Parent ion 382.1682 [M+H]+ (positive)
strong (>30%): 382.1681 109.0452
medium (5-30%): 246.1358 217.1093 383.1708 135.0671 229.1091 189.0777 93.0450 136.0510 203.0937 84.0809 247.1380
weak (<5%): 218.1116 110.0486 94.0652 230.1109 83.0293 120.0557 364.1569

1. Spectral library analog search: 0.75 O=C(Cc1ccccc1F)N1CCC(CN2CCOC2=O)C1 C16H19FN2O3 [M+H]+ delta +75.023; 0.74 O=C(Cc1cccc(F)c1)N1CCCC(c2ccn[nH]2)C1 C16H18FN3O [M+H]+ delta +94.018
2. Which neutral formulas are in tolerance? C17H21F2N5O3 (-0.8 ppm), C13H25F5N3O2P (+1.2 ppm), C20H20FN5O2 (+2.2 ppm), C15H27NO10 (-6.7 ppm); 79 CHNOPSFCl formulas within 10 ppm
3. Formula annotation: C20H20FN5O2
4. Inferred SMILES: Cc1ccnc(-c2noc(C3CCCN(C(=O)Cc4ccc(F)cc4)C3)n2)n1
5. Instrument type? Bruker timsTOF Pro 2
6. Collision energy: stepped 20/40/60 eV
7. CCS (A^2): 174.5
